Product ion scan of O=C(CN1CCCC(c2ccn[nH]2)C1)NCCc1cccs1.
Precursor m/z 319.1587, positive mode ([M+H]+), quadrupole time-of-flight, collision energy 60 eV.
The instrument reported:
# Tall
81.0458 [C4H5N2+]; 121.0765 [C7H9N2+]; 135.0923 [C8H11N2+]; 164.1186 [C9H14N3+]
# Medium
80.0501 [C5H6N+]; 82.0658 [C5H8N+]; 83.0732 [C5H9N+]; 93.0548; 94.0658 [C6H8N+]; 95.0610 [C5H7N2+]; 107.0607 [C6H7N2+]; 119.0606 [C7H7N2+]; 133.0764 [C8H9N2+]; 136.0891; 149.0951
# Short
70.0660 [C4H8N+]; 77.0393 [C6H5+]; 106.0658 [C7H8N+]; 108.0816 [C7H10N+]; 148.0887
Ion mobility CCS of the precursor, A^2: 178.1
